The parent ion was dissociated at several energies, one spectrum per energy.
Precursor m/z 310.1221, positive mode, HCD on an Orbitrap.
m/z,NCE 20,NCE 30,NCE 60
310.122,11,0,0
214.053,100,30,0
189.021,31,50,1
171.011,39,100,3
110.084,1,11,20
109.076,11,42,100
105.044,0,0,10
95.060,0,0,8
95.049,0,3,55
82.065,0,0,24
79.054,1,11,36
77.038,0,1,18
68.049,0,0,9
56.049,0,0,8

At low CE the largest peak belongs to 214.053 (C9H12NO3S+); by high CE, 109.076 (C6H9N2+) is largest.
Ionization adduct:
[M+H]+
MolecularFormula:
C14H19N3O3S
Top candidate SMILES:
COc1ccccc1S(=O)(=O)N(C)Cc1cnn(C)c1C
